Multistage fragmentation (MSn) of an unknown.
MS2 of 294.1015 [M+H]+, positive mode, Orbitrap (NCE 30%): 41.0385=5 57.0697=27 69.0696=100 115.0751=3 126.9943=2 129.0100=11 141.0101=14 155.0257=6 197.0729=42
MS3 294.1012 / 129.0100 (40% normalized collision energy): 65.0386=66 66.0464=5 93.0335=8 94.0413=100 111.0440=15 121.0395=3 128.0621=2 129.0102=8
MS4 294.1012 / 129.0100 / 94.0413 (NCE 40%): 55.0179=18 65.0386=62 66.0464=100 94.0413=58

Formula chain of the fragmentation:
C14H17ClN3O2+, minus C8H11N3O gives C6H6ClO+, minus Cl gives C6H6O+
Formula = C14H16ClN3O2
Class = Benzenoids > Phenol ethers
Name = triadimefon
Smiles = CC(C)(C)C(=O)C(Oc1ccc(Cl)cc1)n1cncn1
